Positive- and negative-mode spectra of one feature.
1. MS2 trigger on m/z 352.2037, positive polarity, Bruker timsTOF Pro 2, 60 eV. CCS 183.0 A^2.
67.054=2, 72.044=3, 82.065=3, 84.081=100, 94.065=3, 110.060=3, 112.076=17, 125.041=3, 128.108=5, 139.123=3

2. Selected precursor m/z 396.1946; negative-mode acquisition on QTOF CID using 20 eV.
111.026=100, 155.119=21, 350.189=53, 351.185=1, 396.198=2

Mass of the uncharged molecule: 351.1964 from 352.2037 as [M+H]+; 351.1964 from 396.1946 as [M+HCOO]-.
Q: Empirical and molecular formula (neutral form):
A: C18H26FN3O3
Q: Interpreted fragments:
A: from the [M+HCOO]- precursor, 350.189 C18H25FN3O3-; 155.119 C8H15N2O-; 111.026 C6H4FO-
Q: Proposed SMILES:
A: CCNC(=O)C1CCCN(C(=O)NC(C)COc2ccc(F)cc2)C1
